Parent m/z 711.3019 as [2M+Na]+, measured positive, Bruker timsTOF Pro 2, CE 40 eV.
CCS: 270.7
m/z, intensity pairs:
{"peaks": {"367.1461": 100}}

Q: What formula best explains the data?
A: C19H24N2O2S
